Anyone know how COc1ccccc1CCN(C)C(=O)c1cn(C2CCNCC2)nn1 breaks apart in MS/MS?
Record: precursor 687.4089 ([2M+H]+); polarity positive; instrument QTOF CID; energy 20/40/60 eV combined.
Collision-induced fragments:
strong (>30%): 344.209
medium (5-30%): 135.082 166.124 84.082 233.129 316.202 261.135
weak (<5%): 151.087
